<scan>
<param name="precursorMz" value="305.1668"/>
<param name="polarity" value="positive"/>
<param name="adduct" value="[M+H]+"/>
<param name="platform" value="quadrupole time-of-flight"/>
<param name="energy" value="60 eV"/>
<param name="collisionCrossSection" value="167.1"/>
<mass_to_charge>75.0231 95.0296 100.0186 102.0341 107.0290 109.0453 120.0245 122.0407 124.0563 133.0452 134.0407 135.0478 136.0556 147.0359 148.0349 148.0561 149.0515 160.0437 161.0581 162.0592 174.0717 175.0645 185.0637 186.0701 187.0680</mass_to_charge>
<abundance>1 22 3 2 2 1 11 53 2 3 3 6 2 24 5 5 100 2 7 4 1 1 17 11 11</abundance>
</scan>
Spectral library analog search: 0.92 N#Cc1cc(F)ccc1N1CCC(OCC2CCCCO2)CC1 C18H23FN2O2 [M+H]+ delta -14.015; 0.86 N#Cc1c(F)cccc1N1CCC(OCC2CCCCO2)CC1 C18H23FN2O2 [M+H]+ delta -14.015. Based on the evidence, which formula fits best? C17H21FN2O2. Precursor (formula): C17H22FN2O2+. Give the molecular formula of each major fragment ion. 185.0637 C12H8FN+, 149.0515 C8H6FN2+, 147.0359 C8H4FN2+, 122.0407 C7H5FN+, 95.0296 C6H4F+. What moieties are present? aniline nitrogen; nitrile; benzene ring; piperidine; aryl fluoride. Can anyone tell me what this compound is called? 5-fluoro-2-{4-[(oxolan-3-yl)methoxy]piperidin-1-yl}benzonitrile. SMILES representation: C1(COC2CCN(c3ccc(F)cc3C#N)CC2)CCOC1.
